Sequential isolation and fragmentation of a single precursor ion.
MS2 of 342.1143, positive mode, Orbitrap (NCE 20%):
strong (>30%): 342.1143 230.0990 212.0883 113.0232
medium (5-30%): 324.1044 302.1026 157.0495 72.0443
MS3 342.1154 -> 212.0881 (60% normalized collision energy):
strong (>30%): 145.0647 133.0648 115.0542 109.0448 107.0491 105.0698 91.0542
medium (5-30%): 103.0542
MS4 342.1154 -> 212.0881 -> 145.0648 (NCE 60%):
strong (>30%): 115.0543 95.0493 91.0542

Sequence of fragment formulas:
C16H18F2NO5+ -(C5H6O4)-> C11H12F2NO+ -(CH3F2N)-> C10H9O+
- Which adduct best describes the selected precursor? [M+H]+
- MolecularFormula: C16H17F2NO5
- Please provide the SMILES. O=C(O)C1(C(=O)N2CCOC(c3cccc(OC(F)F)c3)C2)CC1
